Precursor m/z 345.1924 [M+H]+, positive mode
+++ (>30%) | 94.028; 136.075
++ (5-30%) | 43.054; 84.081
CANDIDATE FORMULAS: C18H24N4O3 (+0.8 ppm), C14H29FO8 (+1.4 ppm), C18H32O2S2 (+2.2 ppm), C13H25ClN8O (+3.3 ppm); 22 CHNOPSFCl formulas within 5 ppm
FORMULA: C18H24N4O3
FRAGMENTS: 136.075 C8H10NO+; 94.028 C5H4NO+; 43.054 C3H7+
SMILES: CCCn1cccc1C(=O)N1CCC2CCC21c1nnc(COC)o1
INSTRUMENT: Orbitrap ID-X
COLLISION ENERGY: NCE 60%
